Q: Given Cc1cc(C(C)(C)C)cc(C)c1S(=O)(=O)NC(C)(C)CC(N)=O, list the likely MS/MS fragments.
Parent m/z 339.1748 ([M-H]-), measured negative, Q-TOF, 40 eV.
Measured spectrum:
strong (>30%): 175.1491 280.1385
medium (5-30%): 200.1437 225.0945 240.1070
weak (<5%): 161.1336 176.1483 216.1757
Collision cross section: 186.3
